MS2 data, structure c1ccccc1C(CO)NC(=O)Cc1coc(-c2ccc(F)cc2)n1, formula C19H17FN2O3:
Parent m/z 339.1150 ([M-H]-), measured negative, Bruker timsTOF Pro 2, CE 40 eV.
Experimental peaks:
mz|intensity
95.025|100
218.050|50
190.055|9
162.036|6
137.041|6
266.098|4
189.046|2
